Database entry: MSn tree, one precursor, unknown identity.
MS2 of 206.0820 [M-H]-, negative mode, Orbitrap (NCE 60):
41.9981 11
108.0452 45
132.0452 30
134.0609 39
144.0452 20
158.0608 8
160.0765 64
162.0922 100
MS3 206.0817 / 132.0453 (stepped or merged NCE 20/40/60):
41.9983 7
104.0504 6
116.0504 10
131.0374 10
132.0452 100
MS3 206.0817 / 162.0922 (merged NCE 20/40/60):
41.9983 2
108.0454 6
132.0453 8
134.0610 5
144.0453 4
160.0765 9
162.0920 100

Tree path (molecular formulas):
C11H12NO3-, minus C3H6O2 gives C8H6NO-
C11H12NO3-, minus CO2 gives C10H12NO-
Question: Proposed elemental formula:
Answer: C11H13NO3
Question: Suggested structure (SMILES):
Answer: O=C(O)c1cc2c([nH]c1=O)CCCCC2
